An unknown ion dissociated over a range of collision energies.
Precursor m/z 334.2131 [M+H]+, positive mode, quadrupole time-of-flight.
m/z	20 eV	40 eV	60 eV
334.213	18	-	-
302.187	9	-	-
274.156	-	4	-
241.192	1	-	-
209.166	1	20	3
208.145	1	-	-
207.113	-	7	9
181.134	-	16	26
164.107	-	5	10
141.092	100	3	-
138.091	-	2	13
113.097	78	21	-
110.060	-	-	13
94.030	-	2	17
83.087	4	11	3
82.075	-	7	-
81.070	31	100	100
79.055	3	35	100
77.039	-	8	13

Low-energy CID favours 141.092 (C8H13O2+), whereas high-energy CID favours 81.070 (C6H9+).
Formula	C18H27N3O3
Smiles	COCCC1(C(=O)N2CCC(NC(=O)c3ccc[nH]3)CC2)CCC1
